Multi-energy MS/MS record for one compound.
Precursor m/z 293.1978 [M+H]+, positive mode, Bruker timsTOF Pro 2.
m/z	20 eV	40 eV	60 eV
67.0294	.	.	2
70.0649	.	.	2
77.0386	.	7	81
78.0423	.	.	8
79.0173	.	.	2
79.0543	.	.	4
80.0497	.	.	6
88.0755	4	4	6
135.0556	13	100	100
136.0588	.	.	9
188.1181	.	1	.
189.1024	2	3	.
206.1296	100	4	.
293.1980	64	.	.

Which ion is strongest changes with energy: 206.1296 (C11H16N3O+) at the low end, 135.0556 (C7H7N2O+) at the high end.
1. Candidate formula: C15H24N4O2
2. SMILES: C1(c2cc(C(=O)NCC(C)(C)N3CCOCC3)n[nH]2)CC1
